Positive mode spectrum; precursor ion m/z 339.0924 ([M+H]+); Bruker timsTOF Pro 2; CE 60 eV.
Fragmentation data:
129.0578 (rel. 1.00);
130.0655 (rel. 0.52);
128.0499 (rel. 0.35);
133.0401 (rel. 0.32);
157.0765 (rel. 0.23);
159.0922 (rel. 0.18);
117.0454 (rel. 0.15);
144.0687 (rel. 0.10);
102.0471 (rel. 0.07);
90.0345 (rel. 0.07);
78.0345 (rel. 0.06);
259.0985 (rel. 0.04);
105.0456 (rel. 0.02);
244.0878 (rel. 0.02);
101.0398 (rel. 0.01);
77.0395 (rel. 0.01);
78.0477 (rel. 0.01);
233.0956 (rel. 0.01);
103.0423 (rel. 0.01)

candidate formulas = C10H14N10S2 (+2.0 ppm), C11H13F3N4O5 (+3.9 ppm), C17H14N4O2S (+4.1 ppm), C13H17ClF6O (-6.2 ppm); 99 CHNOPSFCl formulas within 10 ppm
formula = C17H14N4O2S
fragments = 159.0922 C10H11N2+, 157.0765 C10H9N2+, 130.0655 C9H8N+, 129.0578 C9H7N+, 128.0499 C9H6N+
groups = sulfonamide; benzene ring; pyridine
smiles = CN(c1ccc2ccccc2n1)S(=O)(=O)c1c[nH]c2ncccc12
